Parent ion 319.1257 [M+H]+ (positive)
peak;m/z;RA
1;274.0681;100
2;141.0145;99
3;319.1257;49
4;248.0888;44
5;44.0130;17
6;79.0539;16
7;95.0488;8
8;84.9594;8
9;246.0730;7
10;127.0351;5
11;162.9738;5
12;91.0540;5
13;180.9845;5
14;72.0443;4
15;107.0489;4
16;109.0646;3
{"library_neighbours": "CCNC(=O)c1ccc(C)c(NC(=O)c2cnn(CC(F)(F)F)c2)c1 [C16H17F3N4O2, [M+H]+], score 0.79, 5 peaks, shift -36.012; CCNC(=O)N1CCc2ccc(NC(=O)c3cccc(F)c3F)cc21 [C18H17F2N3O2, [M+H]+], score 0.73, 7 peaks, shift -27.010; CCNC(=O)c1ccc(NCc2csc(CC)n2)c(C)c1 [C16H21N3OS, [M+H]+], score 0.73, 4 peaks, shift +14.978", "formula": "C17H16F2N2O2", "fragments": "274.0681 C15H10F2NO2+; 248.0888 C14H12F2NO+; 141.0145 C7H3F2O+", "smiles": "CCNC(=O)c1ccc(C)c(NC(=O)c2cccc(F)c2F)c1", "instrument": "Orbitrap ID-X", "collision_energy": "stepped or merged NCE 20/30/60"}
